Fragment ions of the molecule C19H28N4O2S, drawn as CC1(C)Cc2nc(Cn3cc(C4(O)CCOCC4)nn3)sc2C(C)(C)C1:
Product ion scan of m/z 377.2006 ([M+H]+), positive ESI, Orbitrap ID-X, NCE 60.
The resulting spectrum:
above 30% of base peak | 126.0372 [C6H8NS+], 153.0607 [C8H11NS+], 208.1157 [C12H18NS+]
5-30% | 58.9950, 85.0106, 111.0262, 150.1273, 152.0529 [C8H10NS+], 166.0687 [C9H12NS+], 178.0686 [C10H12NS+], 193.0921 [C11H15NS+]
below 5% | 107.0855, 112.0340, 125.0417, 133.1011, 167.0893
